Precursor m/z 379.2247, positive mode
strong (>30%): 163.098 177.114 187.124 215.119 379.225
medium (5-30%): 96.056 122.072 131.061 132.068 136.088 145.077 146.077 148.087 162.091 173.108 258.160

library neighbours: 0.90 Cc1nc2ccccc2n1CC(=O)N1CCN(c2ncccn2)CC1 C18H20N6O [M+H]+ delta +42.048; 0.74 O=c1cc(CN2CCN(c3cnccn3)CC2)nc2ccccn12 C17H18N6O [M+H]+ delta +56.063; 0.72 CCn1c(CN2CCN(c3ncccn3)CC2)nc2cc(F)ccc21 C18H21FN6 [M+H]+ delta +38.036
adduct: [M+H]+
neutral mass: 378.2168
formula: C21H26N6O
smiles: CCCCc1nc2ccccc2n1CC(=O)N1CCN(c2ncccn2)CC1
instrument: Bruker timsTOF Pro 2
collision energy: 40 eV
ccs: 199.7
